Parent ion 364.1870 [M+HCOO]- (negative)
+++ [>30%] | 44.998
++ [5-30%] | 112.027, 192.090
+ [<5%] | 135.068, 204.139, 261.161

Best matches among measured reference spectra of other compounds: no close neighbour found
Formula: C17H25N3O3
Identify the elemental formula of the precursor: C18H26N3O5-
Key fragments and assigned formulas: 192.090 C10H12N2O2-, 112.027 C4H4N2O2-
Notes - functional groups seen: amide; pyridine
Proposed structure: CCc1cc(C(=O)N(CC(=O)NC)CC2CCC2)cn(C)c1=O
MS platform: Orbitrap ID-X
CE: 60% (normalized)
